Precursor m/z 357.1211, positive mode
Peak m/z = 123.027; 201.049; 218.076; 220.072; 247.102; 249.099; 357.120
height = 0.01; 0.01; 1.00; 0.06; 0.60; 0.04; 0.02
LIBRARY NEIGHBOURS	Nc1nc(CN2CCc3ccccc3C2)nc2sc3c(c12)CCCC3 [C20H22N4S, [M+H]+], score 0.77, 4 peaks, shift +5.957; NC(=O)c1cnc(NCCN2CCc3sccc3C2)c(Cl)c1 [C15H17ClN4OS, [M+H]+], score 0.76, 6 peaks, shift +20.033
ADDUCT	[M+H]+
NEUTRAL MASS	356.1129
FORMULA	C18H20N4S2
SMILES	Nc1nc(CN2CCc3sccc3C2)nc2sc3c(c12)CCCC3
INSTRUMENT	Bruker timsTOF Pro 2
COLLISION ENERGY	40 eV
CCS	187.5
